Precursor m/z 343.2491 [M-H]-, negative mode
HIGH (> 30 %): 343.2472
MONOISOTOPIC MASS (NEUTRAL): 344.2563
Formula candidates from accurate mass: C15H32F4N4 (+0.2 ppm), C19H36O5 (+0.3 ppm), C20H40S2 (-2.2 ppm), C20H37FOS (+4.2 ppm); 7 CHNOPSFCl formulas within 5 ppm
What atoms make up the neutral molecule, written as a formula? C19H36O5
Instrument: Orbitrap ID-X
Collision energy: stepped or merged NCE 20/60
